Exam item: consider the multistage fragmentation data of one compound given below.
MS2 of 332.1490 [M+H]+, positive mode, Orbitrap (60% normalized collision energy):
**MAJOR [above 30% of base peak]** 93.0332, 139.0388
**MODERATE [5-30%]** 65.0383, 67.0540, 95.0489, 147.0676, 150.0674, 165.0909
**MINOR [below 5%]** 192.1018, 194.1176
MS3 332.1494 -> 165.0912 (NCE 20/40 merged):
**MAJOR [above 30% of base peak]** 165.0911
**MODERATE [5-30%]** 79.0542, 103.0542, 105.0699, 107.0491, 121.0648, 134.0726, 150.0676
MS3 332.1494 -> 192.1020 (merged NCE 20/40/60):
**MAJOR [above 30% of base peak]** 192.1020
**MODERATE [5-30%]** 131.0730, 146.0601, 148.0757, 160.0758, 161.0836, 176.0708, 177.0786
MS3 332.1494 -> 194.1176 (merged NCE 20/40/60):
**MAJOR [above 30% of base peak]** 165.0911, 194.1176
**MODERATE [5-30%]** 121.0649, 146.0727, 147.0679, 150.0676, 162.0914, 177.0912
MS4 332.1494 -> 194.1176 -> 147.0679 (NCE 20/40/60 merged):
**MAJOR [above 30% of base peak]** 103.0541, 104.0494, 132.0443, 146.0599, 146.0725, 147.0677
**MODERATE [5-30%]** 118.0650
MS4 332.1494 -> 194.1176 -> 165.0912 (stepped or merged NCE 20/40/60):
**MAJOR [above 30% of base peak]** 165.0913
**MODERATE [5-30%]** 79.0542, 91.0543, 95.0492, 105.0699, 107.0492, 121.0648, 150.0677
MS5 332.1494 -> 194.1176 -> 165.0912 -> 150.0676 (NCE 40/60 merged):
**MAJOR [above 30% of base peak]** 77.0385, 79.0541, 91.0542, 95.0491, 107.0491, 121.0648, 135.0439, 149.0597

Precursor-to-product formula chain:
C18H22NO5+ -(C8H9NO3)-> C10H13O2+
C18H22NO5+ -(C7H8O3)-> C11H14NO2+
C18H22NO5+ -(C7H6O3)-> C11H16NO2+ -(C2H7O)-> C9H9NO+
C18H22NO5+ -(C7H6O3)-> C11H16NO2+ -(CH3N)-> C10H13O2+ -(CH3)-> C9H10O2+
Neutral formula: C18H21NO5
Compound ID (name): 5-[1-(6,7-dimethoxy-1,2,3,4-tetrahydroisoquinolin-2-yl)ethyl]furan-2-carboxylic acid
Canonical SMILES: COc1cc2c(cc1OC)CN(C(C)c1ccc(C(=O)O)o1)CC2
